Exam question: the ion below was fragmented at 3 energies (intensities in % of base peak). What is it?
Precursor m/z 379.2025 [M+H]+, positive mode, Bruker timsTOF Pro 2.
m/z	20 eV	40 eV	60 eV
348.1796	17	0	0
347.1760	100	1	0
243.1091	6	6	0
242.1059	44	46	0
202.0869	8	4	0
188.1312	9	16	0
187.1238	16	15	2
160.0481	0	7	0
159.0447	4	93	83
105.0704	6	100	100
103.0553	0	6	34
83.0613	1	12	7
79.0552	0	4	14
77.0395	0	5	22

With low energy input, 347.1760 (C22H23N2O2+) is the prominent product ion; with high energy input, 105.0704 (C8H9+) is.
Major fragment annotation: 347.1760 C22H23N2O2+, 242.1059 C14H14N2O2+, 188.1312 C12H16N2+, 187.1238 C12H15N2+, 159.0447 C10H7O2+, 105.0704 C8H9+, 103.0553 C8H7+, 83.0613 C4H7N2+. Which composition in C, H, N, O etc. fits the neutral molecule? C23H26N2O3. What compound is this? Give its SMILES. COCc1c(C(=O)N2CCN(Cc3cccc(C)c3)CC2)oc2ccccc12.
